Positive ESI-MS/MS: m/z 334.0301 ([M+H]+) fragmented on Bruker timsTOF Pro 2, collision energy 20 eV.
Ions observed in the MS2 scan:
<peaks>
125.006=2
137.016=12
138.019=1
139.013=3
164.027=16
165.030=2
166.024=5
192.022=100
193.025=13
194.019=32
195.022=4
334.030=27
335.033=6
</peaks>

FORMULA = C16H12ClNO3S
NAME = 4-[(benzenesulfonyl)methyl]-2-(3-chlorophenyl)-1,3-oxazole
SMILES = O=S(=O)(Cc1coc(-c2cccc(Cl)c2)n1)c1ccccc1
